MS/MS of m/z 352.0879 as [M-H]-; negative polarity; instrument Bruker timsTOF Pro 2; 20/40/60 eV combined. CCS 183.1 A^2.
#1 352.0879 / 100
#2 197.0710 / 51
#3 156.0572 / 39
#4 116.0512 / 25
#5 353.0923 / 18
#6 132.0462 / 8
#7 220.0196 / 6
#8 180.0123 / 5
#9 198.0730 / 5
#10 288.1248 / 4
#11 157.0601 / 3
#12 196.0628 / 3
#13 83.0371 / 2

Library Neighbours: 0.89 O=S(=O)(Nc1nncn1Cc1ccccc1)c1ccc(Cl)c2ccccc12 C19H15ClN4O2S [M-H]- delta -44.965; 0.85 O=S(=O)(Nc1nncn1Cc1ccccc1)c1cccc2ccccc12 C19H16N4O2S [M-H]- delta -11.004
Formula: C17H15N5O2S
Fragments: 220.0196 C9H6N3O2S-, 180.0123 C8H6NO2S-, 156.0572 C9H6N3-, 116.0512 C8H6N-
Smiles: Cc1cc(C#N)ccc1S(=O)(=O)Nc1nncn1Cc1ccccc1
Name: N-(4-benzyl-4H-1,2,4-triazol-3-yl)-4-cyano-2-methylbenzene-1-sulfonamide
